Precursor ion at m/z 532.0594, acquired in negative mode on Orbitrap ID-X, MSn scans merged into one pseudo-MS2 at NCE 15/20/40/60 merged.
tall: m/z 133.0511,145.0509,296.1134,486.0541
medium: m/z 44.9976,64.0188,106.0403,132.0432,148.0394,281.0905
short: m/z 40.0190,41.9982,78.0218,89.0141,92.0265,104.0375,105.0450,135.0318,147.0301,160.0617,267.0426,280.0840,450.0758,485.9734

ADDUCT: [M+HCOO]-
NEUTRAL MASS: 487.0637
PRECURSOR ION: C23H20Cl2N5O4S-
FRAGMENTS: 486.0541 C22H18Cl2N5O2S-
NEUTRAL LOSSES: CH2O2 (formic acid from the adduct) to 486.0541
FORMULA: C22H19Cl2N5O2S
RDBE: 15
GROUPS: amide, methoxy, thioether, benzene ring, aryl chloride
SMILES: COc1ccc(C(=O)NCCc2nnc3ccc(SCc4ccc(Cl)cc4Cl)nn23)cc1
